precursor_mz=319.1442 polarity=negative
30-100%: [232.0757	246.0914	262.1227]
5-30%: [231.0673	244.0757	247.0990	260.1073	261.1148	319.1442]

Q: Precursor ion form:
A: [M-H]-
Q: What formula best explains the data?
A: C20H20N2O2
Q: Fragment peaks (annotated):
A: 262.1227 C18H16NO-, 246.0914 C17H12NO-, 232.0757 C16H10NO-
Q: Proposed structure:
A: COc1cccc(-c2[nH]c3ccccc3c2C2CCC(=O)N2C)c1
Q: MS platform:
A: Orbitrap ID-X
Q: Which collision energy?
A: NCE 45%
